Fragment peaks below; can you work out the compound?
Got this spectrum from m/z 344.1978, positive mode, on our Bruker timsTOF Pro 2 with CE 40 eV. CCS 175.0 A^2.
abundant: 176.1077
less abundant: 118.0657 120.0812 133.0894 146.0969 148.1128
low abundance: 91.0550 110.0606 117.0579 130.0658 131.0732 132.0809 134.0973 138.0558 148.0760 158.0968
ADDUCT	[M+H]+
FORMULA	C19H25N3O3
SMILES	c1(C)noc(C)c1CC(=O)N(C)Cc1ccccc1N1CCOCC1
